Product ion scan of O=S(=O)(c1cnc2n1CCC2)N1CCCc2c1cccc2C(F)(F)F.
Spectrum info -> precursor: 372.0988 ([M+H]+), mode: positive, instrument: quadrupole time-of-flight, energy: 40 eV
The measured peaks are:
{95.061, 37} | {107.061, 21} | {109.077, 65} | {123.056, 28} | {132.082, 23} | {155.028, 33} | {171.023, 57} | {186.053, 24} = C9H7F3N+ | {200.069, 384} = C10H9F3N+ | {201.077, 999}
Collision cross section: 174.1
